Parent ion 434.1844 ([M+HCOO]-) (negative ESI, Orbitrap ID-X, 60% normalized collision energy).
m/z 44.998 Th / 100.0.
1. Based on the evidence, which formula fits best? C19H24FN5O3
2. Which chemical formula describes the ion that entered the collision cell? C20H25FN5O5-
3. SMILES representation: Cn1ccc(N2CCCC(NC(=O)NC(CO)Cc3ccc(F)cc3)C2=O)n1
